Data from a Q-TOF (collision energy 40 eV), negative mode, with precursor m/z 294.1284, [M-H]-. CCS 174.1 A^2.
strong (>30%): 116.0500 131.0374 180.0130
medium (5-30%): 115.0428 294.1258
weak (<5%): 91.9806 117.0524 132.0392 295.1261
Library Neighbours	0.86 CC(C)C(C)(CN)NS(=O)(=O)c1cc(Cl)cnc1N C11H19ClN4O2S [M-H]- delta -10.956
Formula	C14H21N3O2S
Fragments	180.0130 C8H6NO2S-; 116.0500 C8H6N-; 115.0428 C8H5N-; 91.9806 CH2NO2S-
Smiles	CCC(N)(CC)CNS(=O)(=O)c1ccc(CC#N)cc1
